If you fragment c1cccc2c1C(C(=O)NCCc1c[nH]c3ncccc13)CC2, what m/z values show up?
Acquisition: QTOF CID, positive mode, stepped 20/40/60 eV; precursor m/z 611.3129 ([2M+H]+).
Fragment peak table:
**TALL, 30-100%** 306.1604 [C19H20N3O+]
**MEDIUM, 5-30%** 117.0695 [C9H9+], 145.0767 [C9H9N2+], 162.1031 [C9H12N3+]
**SHORT, 0-5%** 171.1176
